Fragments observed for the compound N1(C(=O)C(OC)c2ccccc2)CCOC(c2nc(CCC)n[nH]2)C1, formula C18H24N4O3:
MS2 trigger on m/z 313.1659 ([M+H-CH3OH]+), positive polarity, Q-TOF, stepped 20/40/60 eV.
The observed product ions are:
large [> 30 %] at m/z 138.1031	174.0924	285.1711	313.1654.
medium [5–30 %] at m/z 91.0541	103.0541	105.0699	214.1342.
CCS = 169.9
